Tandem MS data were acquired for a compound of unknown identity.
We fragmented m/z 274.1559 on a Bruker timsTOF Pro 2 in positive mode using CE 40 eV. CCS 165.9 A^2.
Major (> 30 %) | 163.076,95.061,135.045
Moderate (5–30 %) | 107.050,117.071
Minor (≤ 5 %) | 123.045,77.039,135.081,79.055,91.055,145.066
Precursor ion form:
[M+H]+
Proposed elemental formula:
C15H19N3O2
Structure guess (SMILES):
C1CCOc2cccc(CNCc3c[nH]nc3C)c2O1
